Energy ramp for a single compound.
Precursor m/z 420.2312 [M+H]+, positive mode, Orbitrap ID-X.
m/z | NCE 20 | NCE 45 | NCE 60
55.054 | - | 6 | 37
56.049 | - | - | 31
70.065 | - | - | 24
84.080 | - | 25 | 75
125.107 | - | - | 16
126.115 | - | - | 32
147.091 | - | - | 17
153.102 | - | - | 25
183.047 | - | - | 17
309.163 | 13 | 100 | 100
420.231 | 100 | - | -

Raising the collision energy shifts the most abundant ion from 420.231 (C22H34N3O3S+) to 309.163 (C16H25N2O2S+).
Interpreted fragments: 309.163 C16H25N2O2S+; 183.047 C9H11O2S+; 153.102 C8H13N2O+; 147.091 C9H11N2+; 126.115 C7H14N2+; 125.107 C7H13N2+; 84.080 C5H10N+; 70.065 C4H8N+. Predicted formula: C22H33N3O3S. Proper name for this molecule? 1-(CYCLOPROPYLMETHYL)-3-[4-(4-PROPYLBENZENESULFONYL)-1,4-DIAZEPAN-1-YL]PYRROLIDIN-2-ONE. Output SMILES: C(C)Cc1ccc(S(=O)(=O)N2CCCN(C3CCN(CC4CC4)C3=O)CC2)cc1.
